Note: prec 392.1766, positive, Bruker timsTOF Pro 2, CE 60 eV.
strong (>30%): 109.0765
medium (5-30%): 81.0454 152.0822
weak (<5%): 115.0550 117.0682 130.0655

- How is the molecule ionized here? [M+H]+
- Monoisotopic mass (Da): 391.1678
- What's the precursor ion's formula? C18H26N5O3S+
- The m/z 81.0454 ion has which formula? C4H5N2+
- Which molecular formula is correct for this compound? C18H25N5O3S
- What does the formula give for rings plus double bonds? 9
- What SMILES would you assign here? CCn1ccnc1CNC(=O)N1CCc2c(cccc2S(=O)(=O)N(C)C)C1
- Assigned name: 5-(dimethylsulfamoyl)-N-[(1-ethyl-1H-imidazol-2-yl)methyl]-1,2,3,4-tetrahydroisoquinoline-2-carboxamide
